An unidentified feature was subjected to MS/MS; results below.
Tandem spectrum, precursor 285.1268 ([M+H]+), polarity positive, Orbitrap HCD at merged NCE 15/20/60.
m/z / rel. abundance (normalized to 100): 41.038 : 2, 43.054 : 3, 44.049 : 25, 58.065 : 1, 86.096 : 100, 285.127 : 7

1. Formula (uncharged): C13H20N2O3S
2. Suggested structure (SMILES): CCCNC(C)C(=O)Nc1c(C)csc1C(=O)OC
3. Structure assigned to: Articaine
